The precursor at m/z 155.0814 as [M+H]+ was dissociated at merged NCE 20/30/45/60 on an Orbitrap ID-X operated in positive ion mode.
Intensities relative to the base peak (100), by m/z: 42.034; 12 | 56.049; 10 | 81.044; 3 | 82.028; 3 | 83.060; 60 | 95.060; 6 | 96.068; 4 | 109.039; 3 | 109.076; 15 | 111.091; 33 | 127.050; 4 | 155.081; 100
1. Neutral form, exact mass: 154.0742
2. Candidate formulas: C7H10N2O2 (-0.7 ppm)
3. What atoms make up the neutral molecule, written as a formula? C7H10N2O2
4. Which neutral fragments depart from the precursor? CO2 (carbon dioxide) to 111.091; CH2O2 (formic acid (or H2O + CO)) to 109.076
5. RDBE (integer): 4
6. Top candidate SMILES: CCc1nn(C)cc1C(=O)O
